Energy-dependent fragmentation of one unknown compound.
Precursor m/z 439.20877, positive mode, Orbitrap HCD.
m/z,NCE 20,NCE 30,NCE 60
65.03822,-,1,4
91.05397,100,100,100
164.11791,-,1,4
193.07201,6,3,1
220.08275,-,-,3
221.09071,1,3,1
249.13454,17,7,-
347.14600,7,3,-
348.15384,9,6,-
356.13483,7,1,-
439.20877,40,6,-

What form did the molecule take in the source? [M+H]+
What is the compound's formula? C22H26N6O4
Any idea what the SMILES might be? c12nc3n(c1c(=O)n(C)c(=O)n2C)CC(C(C)(C)C)=NN3CC(=O)OCc1ccccc1
